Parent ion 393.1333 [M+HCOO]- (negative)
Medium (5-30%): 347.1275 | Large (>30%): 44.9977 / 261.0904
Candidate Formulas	C17H21ClN4O2 (-0.6 ppm), C9H25ClN6O4S (+1.3 ppm), C20H22F2OS (-2.4 ppm), C20H19F3O2 (+4.0 ppm); 39 CHNOPSFCl formulas within 5 ppm
Formula	C17H21ClN4O2
Smiles	Cc1ccc(NCCNC(=O)C(C)(C)Oc2ccc(Cl)cc2)nn1
Instrument	Orbitrap ID-X
Collision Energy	NCE 20
